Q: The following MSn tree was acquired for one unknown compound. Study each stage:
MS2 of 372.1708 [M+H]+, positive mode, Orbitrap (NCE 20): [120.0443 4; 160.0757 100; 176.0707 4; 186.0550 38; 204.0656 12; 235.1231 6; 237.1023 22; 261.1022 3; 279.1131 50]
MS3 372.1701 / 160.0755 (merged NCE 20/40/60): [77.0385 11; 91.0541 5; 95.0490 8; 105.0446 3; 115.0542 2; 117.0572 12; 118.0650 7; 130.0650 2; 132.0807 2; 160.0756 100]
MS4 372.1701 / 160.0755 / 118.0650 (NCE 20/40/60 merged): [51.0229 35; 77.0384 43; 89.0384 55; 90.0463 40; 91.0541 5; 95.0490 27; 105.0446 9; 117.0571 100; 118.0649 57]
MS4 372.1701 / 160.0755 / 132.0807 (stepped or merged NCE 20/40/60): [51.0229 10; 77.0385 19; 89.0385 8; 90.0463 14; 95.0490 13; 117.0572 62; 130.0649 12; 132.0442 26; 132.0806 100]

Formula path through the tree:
C23H22N3O2+, minus C13H12N2O gives C10H10NO+, minus C2H2O gives C8H8N+
C23H22N3O2+, minus C13H12N2O gives C10H10NO+, minus CO gives C9H10N+
{"formula": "C23H21N3O2", "name": "2-(2-Methyl-4-oxo-3-phenyl-1,2,3,4-tetrahydro-2-quinazolinyl)-N-phenylacetamide", "smiles": "CC1(CC(=O)Nc2ccccc2)Nc2ccccc2C(=O)N1c1ccccc1"}
